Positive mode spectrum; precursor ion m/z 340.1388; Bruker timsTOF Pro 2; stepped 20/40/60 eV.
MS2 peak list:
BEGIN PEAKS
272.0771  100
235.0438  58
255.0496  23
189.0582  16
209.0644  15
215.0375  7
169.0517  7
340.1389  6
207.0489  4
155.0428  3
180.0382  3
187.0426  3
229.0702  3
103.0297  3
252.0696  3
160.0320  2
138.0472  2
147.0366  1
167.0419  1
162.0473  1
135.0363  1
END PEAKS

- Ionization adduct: [M+H]+
- Determine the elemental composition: C15H16F3N5O
- Which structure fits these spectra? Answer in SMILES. CC1(NC(=O)Nc2ccn(-c3ncccc3C(F)(F)F)n2)CCC1
